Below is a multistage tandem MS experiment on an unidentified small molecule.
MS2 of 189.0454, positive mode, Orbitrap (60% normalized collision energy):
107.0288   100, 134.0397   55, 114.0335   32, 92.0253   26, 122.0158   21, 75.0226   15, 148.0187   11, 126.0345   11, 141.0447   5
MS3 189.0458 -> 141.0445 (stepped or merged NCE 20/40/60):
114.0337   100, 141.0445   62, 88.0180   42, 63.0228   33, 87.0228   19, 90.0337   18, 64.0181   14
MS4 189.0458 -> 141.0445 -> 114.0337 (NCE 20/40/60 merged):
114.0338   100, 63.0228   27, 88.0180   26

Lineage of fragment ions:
C10H6FN2O+ -(CHFO)-> C9H5N2+ -(CHN)-> C8H4N+
- State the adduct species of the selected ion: [M+H-H2O]+
- Which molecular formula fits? C10H7FN2O2
- SMILES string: O=C(O)c1c(F)cccc1-n1cccn1
